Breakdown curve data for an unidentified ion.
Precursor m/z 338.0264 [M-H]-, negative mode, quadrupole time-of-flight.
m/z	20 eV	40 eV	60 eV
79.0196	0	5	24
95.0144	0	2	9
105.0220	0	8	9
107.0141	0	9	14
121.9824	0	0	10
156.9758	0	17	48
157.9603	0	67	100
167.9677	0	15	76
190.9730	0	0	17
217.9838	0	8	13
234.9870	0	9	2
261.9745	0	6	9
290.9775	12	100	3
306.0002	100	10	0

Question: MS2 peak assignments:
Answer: 306.0002 C14H9ClNO3S-; 290.9775 C13H6ClNO3S-; 217.9838 C11H5ClNS-; 167.9677 C7H3ClNS-; 107.0141 C6H3O2-; 79.0196 C5H3O-
Question: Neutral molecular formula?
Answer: C15H14ClNO4S
Question: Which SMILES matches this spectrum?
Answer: COC(=O)Cc1occc1C(=O)Nc1ccc(SC)c(Cl)c1
